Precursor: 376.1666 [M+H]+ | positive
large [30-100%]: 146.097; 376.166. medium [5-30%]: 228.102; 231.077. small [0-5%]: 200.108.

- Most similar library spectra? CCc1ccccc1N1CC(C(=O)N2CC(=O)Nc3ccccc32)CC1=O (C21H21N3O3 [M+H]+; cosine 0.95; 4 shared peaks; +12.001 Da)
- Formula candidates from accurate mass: C22H21N3O3 (+2.8 ppm), C15H28ClF2NO5 (-8.2 ppm), C14H28ClF2N3O2S (+9.2 ppm); 84 CHNOPSFCl formulas within 10 ppm
- State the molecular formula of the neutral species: C22H21N3O3
- Identify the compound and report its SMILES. O=C1CN(C(=O)C2CC(=O)N(c3ccc4c(c3)CCC4)C2)c2ccccc2N1
- Instrument: Bruker timsTOF Pro 2
- Collision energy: 20 eV
- Collision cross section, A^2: 194.3
